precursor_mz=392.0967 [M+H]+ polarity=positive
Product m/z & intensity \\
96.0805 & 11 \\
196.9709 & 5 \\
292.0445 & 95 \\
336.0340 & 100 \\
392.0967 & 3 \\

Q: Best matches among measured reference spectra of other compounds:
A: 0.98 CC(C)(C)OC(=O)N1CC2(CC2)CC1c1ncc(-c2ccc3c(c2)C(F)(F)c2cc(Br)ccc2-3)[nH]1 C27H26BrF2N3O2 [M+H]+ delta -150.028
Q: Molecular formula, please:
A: C18H22BrN3O2
Q: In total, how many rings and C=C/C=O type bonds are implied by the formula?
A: 9
Q: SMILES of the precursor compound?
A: c1(Br)ccc2nc(C3C4CCC(C4)N3C(=O)OC(C)(C)C)[nH]c2c1
Q: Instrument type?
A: Orbitrap ID-X
Q: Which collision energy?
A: NCE 20
